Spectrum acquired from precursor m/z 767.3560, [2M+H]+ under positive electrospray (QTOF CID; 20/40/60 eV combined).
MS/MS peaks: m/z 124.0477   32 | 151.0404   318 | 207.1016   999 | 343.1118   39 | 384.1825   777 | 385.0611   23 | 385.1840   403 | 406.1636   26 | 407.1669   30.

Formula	C22H25NO5
Smiles	COc1cc(C(=O)NC2(C(=O)O)Cc3ccccc3C2)ccc1OCC(C)C
